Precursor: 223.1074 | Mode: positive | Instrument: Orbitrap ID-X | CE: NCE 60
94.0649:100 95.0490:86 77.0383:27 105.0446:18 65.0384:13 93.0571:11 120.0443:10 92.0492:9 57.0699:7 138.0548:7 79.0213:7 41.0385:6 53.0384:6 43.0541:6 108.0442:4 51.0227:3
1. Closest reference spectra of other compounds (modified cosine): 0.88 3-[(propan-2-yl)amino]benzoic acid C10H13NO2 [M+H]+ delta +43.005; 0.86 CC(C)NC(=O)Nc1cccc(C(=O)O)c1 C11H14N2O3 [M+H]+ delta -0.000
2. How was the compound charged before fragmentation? [M+H]+
3. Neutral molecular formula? C11H14N2O3
4. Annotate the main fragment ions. 105.0446 C6H5N2+, 95.0490 C6H7O+, 94.0649 C6H8N+, 93.0571 C6H7N+, 77.0383 C6H5+
5. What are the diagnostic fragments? 77.0383 = phenyl
6. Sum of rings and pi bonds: 6
7. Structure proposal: CC(C)NC(=O)Nc1ccc(C(=O)O)cc1
